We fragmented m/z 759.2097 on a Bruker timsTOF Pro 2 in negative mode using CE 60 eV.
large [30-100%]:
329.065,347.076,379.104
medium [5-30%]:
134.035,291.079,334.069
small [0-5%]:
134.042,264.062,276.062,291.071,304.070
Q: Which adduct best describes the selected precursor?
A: [2M-H]-
Q: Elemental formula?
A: C17H15F3N4O3
Q: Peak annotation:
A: 347.076 C16H10F3N4O2-
Q: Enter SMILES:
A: COCC(NC(=O)c1ccc2n[nH]c(=O)n2c1)c1cccc(C(F)(F)F)c1
